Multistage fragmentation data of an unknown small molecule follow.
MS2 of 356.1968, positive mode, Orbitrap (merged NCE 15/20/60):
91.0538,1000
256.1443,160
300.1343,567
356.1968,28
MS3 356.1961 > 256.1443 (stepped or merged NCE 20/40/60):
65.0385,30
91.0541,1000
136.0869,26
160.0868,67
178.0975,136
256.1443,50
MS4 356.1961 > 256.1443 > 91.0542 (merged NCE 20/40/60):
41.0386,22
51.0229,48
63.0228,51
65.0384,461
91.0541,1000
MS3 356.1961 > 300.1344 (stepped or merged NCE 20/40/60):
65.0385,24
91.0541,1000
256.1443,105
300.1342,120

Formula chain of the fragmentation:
C20H26N3O3+ -(C5H8O2)-> C15H18N3O+ -(C8H11N3O)-> C7H7+
C20H26N3O3+ -(C4H8)-> C16H18N3O3+
- What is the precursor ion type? [M+H]+
- Proposed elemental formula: C20H25N3O3
- Propose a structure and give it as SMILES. CC(C)(C)n1nc(C2CCC(=O)C2)cc1NC(=O)OCc1ccccc1
